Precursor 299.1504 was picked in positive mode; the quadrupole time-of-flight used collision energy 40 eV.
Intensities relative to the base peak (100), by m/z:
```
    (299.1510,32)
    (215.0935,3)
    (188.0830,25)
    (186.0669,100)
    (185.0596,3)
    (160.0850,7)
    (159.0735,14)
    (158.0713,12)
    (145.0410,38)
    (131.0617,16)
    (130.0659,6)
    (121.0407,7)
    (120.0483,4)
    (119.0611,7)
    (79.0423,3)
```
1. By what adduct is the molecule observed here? [M+H]+
2. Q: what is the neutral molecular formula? C16H18N4O2
3. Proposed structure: Cc1c(C(=O)N2CC(O)C3(CC3)C2)cnn1-c1ccncc1
4. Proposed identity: 5-[5-methyl-1-(pyridin-4-yl)-1H-pyrazole-4-carbonyl]-5-azaspiro[2.4]heptan-7-ol
